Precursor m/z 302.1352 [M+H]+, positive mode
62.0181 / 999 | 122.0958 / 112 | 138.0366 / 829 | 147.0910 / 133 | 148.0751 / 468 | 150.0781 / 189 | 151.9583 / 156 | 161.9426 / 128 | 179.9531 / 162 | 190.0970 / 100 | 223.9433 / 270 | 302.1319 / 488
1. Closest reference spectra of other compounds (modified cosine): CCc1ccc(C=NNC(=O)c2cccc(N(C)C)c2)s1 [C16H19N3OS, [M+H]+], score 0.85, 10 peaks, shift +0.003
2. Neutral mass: 301.1290
3. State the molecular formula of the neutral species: C15H18F3NO2
4. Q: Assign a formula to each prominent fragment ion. 122.0958 C8H12N+
5. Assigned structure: CC1(CNC(=O)c2cccc(C(F)(F)F)c2)CCOCC1
6. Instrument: Orbitrap ID-X
7. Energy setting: NCE 30%
